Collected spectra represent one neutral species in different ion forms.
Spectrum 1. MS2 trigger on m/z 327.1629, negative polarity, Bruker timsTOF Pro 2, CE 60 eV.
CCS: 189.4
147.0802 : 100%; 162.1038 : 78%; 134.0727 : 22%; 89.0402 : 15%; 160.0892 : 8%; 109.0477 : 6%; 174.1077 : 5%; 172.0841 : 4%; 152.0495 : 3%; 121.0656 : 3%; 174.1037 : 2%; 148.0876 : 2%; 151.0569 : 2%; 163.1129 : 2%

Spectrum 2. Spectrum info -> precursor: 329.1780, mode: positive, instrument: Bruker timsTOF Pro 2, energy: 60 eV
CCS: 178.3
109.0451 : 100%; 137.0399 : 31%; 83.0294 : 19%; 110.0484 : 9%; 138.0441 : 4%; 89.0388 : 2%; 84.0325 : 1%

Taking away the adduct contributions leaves 328.1702 from 327.1629 as [M-H]-, 328.1707 from 329.1780 as [M+H]+.
Suggest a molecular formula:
C18H21FN4O
What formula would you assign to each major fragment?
from the [M+H]+ precursor, 137.0399 C8H6FO+, 109.0451 C7H6F+
What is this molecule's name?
4-(5-cyclopropyl-1H-1,2,4-triazol-3-yl)-1-(3-fluoro-4-methylbenzoyl)piperidine
Can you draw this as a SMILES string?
Cc1ccc(C(=O)N2CCC(c3n[nH]c(C4CC4)n3)CC2)cc1F
